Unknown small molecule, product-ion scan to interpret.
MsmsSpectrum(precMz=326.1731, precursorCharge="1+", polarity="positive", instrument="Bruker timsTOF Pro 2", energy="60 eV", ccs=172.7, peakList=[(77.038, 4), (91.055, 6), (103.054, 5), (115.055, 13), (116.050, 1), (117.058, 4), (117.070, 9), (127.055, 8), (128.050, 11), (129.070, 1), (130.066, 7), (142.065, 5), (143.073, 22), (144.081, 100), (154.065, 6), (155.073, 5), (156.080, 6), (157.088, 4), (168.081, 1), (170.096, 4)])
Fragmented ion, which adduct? [M+H]+. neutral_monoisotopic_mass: 325.1651. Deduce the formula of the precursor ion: C16H20N7O+. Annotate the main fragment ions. 144.081 C10H10N+, 143.073 C10H9N+, 128.050 C9H6N+, 127.055 C10H7+, 115.055 C9H7+. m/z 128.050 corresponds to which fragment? C9H6N+. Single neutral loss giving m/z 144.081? C6H10N6O. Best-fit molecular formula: C16H19N7O. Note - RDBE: 11. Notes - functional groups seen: urea; benzene ring; indole. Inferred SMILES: Cn1nnc(CNC(=O)N2CCCn3c(cc4ccccc43)C2)n1.
